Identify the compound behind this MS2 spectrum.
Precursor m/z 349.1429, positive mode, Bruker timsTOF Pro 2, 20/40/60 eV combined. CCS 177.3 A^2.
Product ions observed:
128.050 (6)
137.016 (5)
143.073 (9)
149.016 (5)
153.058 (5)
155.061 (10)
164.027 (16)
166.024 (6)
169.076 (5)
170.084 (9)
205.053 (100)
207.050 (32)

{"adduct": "[M+H]+", "formula": "C17H21ClN4O2", "groups": "amide; tertiary amine; benzene ring; morpholine; pyrazole; aryl chloride", "smiles": "NC(=O)C1CN(Cc2cn(C)nc2-c2ccccc2Cl)CC(C)O1"}
